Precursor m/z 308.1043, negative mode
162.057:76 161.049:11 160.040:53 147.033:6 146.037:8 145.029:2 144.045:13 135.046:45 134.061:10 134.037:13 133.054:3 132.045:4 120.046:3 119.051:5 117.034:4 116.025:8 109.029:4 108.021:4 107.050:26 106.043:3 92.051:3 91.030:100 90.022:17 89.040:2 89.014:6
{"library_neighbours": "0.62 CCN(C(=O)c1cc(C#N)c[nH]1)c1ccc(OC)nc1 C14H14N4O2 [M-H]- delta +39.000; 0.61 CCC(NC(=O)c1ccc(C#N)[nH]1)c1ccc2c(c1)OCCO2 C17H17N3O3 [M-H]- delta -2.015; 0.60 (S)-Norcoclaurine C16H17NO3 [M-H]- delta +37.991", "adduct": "[M-H]-", "formula": "C17H15N3O3", "fragments": "162.057 C9H8NO2-; 160.040 C9H6NO2-; 91.030 C5H3N2-", "smiles": "N#Cc1c[nH]c(C(=O)NC2CC2c2ccc3c(c2)OCCO3)c1", "name": "4-cyano-N-[2-(2,3-dihydro-1,4-benzodioxin-6-yl)cyclopropyl]-1H-pyrrole-2-carboxamide", "instrument": "Bruker timsTOF Pro 2", "collision_energy": "60 eV", "ccs": "182.7"}
